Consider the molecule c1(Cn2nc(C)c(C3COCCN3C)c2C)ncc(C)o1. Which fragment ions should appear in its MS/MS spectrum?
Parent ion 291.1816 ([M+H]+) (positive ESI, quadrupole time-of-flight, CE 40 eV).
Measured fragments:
Large, above 30% of base peak	96.0448 [C5H6NO+] 123.0925 [C7H11N2+]
Medium, 5-30%	109.0766 [C6H9N2+] 139.0876 [C7H11N2O+] 164.1190 [C9H14N3+]
Small, below 5%	97.0765 [C5H9N2+] 100.0765 [C5H10NO+] 218.1298 [C12H16N3O+]
